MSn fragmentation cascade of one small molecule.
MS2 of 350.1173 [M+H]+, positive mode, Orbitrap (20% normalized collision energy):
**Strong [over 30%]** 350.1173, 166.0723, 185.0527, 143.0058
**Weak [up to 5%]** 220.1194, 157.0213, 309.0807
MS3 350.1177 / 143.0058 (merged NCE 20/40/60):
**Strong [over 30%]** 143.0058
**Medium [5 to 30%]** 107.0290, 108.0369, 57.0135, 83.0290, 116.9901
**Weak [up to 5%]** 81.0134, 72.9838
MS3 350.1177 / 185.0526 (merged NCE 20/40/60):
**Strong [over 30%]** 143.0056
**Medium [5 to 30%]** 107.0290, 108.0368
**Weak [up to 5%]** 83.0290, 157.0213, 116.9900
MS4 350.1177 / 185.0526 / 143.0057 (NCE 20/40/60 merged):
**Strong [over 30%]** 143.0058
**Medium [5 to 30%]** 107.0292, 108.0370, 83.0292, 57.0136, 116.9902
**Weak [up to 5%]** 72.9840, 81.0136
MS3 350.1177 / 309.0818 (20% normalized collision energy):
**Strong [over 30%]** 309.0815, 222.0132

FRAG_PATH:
C16H18ClFN5O+, minus C9H13N5O gives C7H5ClF+
C16H18ClFN5O+, minus C6H7N5O gives C10H11ClF+, minus C3H6 gives C7H5ClF+
Formula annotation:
C16H17ClFN5O
Output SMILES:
CC(C)C(Nc1nc2c(cnn2C)c(=O)[nH]1)c1ccc(Cl)cc1F
